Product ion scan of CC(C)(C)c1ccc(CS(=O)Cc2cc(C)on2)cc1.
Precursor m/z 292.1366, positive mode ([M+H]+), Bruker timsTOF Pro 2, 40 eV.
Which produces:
major (30-100%):
147.117 [C11H15+],132.094 [C10H12+]
moderate (5-30%):
119.086 [C9H11+],117.070 [C9H9+],105.070,91.055 [C7H7+]
minor (0-5%):
145.102 [C11H13+],131.086 [C10H11+],107.086
Collision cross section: 172.6
